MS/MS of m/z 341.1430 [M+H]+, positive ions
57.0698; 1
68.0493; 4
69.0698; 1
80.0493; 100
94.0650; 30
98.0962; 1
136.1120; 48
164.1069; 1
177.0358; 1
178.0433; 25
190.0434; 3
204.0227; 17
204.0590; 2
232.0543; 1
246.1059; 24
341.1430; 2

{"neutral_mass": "340.1358", "candidate_formulas": "C18H20N4OS (-0.2 ppm), C14H25FO6S (+0.4 ppm), C10H22ClFN8S (-1.0 ppm), C7H20ClF3N8O2 (+2.2 ppm), C14H23ClF2N2O3 (-2.4 ppm); 30 CHNOPSFCl formulas within 5 ppm", "formula": "C18H20N4OS", "fragments": "246.1059 C13H16N3S+, 178.0433 C8H8N3S+, 136.1120 C9H14N+, 94.0650 C6H8N+, 80.0493 C5H6N+", "groups": "amide; pyridine; thiazole", "smiles": "CC(C)CC(C(=O)Nc1nc(-c2cccnc2)cs1)n1cccc1", "instrument": "Orbitrap ID-X", "collision_energy": "NCE 45%"}
